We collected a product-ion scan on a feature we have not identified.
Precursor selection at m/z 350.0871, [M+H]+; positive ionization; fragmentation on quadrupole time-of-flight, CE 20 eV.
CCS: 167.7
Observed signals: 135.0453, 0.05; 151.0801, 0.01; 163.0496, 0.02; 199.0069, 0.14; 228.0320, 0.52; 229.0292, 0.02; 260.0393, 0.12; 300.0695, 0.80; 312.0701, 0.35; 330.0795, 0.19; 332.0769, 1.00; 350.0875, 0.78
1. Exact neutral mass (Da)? 349.0796
2. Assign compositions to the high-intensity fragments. 332.0769 C14H16F2NO4S+, 330.0795 C14H17FNO5S+, 312.0701 C14H15FNO4S+, 300.0695 C13H15FNO4S+, 228.0320 C9H10NO4S+
3. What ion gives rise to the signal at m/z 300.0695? C13H15FNO4S+
4. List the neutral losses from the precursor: H2O (water) to 332.0769, FH (hydrogen fluoride) to 330.0795
5. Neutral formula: C14H17F2NO5S
6. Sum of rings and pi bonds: 6
7. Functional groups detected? carboxylic acid, alcohol, sulfonamide, benzene ring, piperidine
8. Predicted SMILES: Cc1c(C(=O)O)cccc1S(=O)(=O)N1CCC(F)(F)C(CO)C1
9. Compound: 3-{[4,4-difluoro-3-(hydroxymethyl)piperidin-1-yl]sulfonyl}-2-methylbenzoic acid
